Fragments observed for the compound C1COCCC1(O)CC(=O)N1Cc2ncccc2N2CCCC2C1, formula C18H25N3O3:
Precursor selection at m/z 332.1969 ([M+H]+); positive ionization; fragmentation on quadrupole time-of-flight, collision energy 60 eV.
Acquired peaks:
{mass=92.050; I=38; annotation=C6H6N+ | mass=119.061; I=37; annotation=C7H7N2+ | mass=145.073; I=47; annotation=C6H11NO3+ | mass=158.084; I=38; annotation=C10H10N2+ | mass=159.092; I=57; annotation=C10H11N2+ | mass=161.108; I=55; annotation=C10H13N2+ | mass=173.108; I=100; annotation=C11H13N2+ | mass=216.113; I=44; annotation=C12H14N3O+}
Ion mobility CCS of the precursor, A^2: 176.2
